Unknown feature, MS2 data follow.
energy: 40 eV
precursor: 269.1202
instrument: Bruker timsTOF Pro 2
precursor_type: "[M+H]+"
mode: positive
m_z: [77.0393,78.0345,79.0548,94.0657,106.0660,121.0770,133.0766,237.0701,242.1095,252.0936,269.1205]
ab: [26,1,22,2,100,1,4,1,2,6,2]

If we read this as [M+H]+, the neutral should be 269.1202 - 1.0073 = 268.1129 Da.
Formula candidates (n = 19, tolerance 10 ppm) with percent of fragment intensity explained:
C15H13FN4 +1.9 ppm, 100%
C12H14F2N4O -2.4 ppm, 100%
C14H18ClFN2 -5.0 ppm, 100%
Equal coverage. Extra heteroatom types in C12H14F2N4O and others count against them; C15H13FN4 stands (+1.9 ppm, RDBE 11).
Going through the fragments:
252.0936 C15H11FN3+, loss of ammonia (H3N)
106.0660 C7H8N+, loss of C8H6FN3
77.0393 C6H5+, loss of C9H9FN4; phenyl
Fragment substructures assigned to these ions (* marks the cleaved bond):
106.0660 *Cc1cncc(C)c1
Best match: Cc1cncc(CNc2ncnc3c(F)cccc23)c1 [C15H13FN4]
